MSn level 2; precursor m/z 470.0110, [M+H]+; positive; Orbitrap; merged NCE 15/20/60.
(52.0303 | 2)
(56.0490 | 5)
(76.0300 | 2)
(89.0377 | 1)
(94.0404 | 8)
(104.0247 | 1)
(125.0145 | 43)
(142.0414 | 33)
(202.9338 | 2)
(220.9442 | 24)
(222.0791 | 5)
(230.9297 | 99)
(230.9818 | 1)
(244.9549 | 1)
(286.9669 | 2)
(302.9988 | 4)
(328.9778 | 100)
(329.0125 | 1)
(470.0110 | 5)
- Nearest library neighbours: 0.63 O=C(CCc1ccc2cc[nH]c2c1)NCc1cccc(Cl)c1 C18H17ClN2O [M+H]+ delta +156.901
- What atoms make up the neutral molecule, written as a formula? C18H17ClIN3O2
- Interpreted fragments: 328.9778 C11H10IN2O2+; 230.9297 C7H4IO+; 142.0414 C7H9ClN+
- Anyone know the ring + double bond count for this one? 11
- What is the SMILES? CC(CC(=O)NCc1ccc(Cl)cc1)=NNC(=O)c1cccc(I)c1
